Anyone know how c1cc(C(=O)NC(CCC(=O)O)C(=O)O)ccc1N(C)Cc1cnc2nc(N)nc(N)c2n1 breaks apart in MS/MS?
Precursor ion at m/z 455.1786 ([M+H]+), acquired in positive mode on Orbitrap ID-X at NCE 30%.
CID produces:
strong (>30%): 308.1252
medium (5-30%): 357.0635 175.0723 134.0595
